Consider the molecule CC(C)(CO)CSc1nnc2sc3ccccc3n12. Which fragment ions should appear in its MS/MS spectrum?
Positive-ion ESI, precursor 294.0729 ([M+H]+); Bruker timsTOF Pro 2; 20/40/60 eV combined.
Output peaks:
peak_list = {96.003: 2, 105.045: 14, 108.003: 4, 122.006: 6, 123.014: 4, 149.017: 47, 150.025: 30, 151.021: 5, 208.000: (100, "C8H6N3S2+"), 209.997: 11, 294.073: (64, "C13H16N3OS2+")}
Collision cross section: 162.2
